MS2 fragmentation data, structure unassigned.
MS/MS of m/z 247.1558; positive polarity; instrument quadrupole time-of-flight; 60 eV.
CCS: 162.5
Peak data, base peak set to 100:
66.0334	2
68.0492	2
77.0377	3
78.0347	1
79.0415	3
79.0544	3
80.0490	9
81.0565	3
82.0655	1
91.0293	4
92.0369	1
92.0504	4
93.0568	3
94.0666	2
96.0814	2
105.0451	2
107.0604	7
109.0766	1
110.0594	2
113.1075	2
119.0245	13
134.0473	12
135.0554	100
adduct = [M+H]+
precursor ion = C13H19N4O+
fragments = 135.0554 C7H7N2O+; 134.0473 C7H6N2O+; 119.0245 C6H3N2O+; 107.0604 C6H7N2+; 92.0504 C6H6N+; 91.0293 C5H3N2+; 80.0490 C5H6N+; 79.0544 C6H7+
formula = C13H18N4O
rdbe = 7
groups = secondary amine, urea, pyridine, piperidine, piperazine
smiles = Cc1cc(NC(=O)N2CC3CCC2CN3)ccn1
